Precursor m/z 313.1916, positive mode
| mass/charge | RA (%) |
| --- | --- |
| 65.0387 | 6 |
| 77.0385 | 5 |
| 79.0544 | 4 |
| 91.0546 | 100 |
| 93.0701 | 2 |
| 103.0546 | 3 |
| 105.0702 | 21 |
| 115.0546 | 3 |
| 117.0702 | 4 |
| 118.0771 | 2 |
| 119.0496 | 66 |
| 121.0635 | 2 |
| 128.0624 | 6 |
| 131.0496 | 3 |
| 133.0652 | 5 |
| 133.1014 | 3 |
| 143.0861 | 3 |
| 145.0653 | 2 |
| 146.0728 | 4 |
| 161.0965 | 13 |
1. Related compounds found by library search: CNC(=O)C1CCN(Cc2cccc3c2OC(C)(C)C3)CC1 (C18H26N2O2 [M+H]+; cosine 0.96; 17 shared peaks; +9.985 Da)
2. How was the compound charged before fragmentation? [M+H]+
3. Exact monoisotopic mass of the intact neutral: 312.1838
4. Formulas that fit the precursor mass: C10H26FN6O2P (+1.4 ppm), C19H24N2O2 (+1.7 ppm), C18H29ClO2 (-4.1 ppm), C14H22F2N6 (-9.9 ppm); 26 CHNOPSFCl formulas within 10 ppm
5. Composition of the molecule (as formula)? C19H24N2O2
6. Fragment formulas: 161.0965 C11H13O+, 133.0652 C9H9O+, 128.0624 C10H8+, 119.0496 C8H7O+, 105.0702 C8H9+, 91.0546 C7H7+, 77.0385 C6H5+, 65.0387 C5H5+
7. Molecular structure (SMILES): CC1(C)Cc2cccc(CNCc3noc4c3CCCC4)c2O1
8. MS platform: Bruker timsTOF Pro 2
9. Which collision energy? 60 eV
10. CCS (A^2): 181.1
